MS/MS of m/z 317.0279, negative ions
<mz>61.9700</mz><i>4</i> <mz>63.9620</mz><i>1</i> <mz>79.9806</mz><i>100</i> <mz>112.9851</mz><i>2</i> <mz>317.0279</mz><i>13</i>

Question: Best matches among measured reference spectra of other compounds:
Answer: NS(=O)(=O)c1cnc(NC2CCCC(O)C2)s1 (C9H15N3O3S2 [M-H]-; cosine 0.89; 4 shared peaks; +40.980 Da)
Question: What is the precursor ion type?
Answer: [M-H]-
Question: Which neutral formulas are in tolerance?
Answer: C10H12FN4O3PS (0.0 ppm), C11H12ClFN4O2S (-0.6 ppm), C9H14ClF2N2O4P (+1.3 ppm), C13H16Cl2N2OS (-2.7 ppm), C16H8F2O5 (+3.8 ppm); 46 CHNOPSFCl formulas within 5 ppm
Question: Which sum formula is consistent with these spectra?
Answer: C11H12ClFN4O2S
Question: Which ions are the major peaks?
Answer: 79.9806 H2NO2S-; 61.9700 NOS-
Question: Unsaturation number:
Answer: 7
Question: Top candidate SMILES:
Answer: NS(=O)(=O)CCc1cn(Cc2ccc(F)c(Cl)c2)nn1
Question: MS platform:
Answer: Orbitrap ID-X
Question: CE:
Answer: 15% (normalized)
